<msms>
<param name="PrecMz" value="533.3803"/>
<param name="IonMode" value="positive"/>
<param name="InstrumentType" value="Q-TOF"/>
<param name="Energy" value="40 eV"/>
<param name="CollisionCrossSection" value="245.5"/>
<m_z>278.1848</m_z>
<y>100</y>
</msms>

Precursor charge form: [2M+Na]+. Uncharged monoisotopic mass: 255.1947. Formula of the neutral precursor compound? C13H25N3O2. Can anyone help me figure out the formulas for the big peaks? 278.1848 C13H25N3NaO2+.
